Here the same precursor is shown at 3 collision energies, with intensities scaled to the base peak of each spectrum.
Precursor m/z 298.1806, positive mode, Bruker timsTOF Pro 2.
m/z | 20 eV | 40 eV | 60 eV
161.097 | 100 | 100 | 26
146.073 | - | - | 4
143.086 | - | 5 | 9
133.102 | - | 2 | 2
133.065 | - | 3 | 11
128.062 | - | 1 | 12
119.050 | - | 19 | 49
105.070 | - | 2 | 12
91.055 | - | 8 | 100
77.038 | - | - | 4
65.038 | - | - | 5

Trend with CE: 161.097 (C11H13O+) dominant early, 91.055 (C7H7+) dominant late.
- Ion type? [M+H]+
- Which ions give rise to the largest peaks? 161.097 C11H13O+, 133.065 C9H9O+, 128.062 C10H8+, 119.050 C8H7O+, 105.070 C8H9+, 91.055 C7H7+
- Which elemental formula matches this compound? C19H23NO2
- Can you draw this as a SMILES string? CC1(C)Cc2cc(CNCc3ccccc3CO)ccc2O1
